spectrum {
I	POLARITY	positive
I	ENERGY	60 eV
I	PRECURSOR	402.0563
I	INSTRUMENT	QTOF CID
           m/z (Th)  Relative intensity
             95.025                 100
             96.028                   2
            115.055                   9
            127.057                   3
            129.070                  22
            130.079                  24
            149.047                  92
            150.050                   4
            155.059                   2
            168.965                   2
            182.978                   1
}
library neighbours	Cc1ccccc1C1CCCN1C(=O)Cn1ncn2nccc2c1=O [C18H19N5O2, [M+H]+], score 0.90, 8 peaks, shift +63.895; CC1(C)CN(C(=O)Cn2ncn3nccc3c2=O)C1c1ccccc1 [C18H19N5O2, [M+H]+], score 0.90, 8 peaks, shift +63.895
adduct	[M+H]+
neutral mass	401.0487
formula	C17H16BrN5O2
fragments	149.047 C6H5N4O+; 130.079 C10H10+; 129.070 C10H9+; 115.055 C9H7+
smiles	O=C(Cn1ncn2nccc2c1=O)N1CCCC1c1ccccc1Br
